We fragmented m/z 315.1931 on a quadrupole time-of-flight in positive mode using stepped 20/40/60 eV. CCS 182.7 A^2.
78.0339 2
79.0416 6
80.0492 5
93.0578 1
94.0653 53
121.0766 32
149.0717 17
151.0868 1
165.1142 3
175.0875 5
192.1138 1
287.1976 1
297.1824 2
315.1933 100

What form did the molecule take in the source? [M+H]+
Based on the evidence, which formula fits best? C16H22N6O
Structure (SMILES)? CC(C)c1nnc2n1CCN(C(=O)c1ccnc(N(C)C)c1)C2
Assigned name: N,N-dimethyl-4-[3-(propan-2-yl)-5H,6H,7H,8H-[1,2,4]triazolo[4,3-a]pyrazine-7-carbonyl]pyridin-2-amine
